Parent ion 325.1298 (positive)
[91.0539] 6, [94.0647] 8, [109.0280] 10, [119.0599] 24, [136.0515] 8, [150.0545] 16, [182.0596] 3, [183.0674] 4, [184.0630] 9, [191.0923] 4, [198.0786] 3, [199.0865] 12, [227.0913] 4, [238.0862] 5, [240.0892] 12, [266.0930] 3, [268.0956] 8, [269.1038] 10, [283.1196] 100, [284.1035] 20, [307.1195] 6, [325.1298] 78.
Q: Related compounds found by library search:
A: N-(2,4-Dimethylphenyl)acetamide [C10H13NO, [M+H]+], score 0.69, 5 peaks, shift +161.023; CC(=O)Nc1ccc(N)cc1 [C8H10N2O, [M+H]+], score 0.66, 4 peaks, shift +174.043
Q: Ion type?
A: [M+H]+
Q: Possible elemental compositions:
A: C17H16N4O3 (+0.9 ppm), C10H16N10OS (-1.2 ppm), C11H22Cl2N6O (-2.1 ppm), C14H17FN4O4 (-2.7 ppm), C14H20ClF3N2O (+2.8 ppm); 26 CHNOPSFCl formulas within 5 ppm
Q: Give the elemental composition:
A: C17H16N4O3
Q: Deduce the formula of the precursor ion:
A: C17H17N4O3+
Q: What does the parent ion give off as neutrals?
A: H2O (water) to 307.1195; C2H2O (ketene) to 283.1196
Q: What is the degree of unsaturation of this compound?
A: 12
Q: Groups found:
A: amide, benzene ring
Q: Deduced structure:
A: CC(=O)Nc1cc2nn(-c3ccc4c(c3)OCCO4)nc2cc1C
Q: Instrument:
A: Orbitrap ID-X
Q: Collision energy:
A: NCE 45%
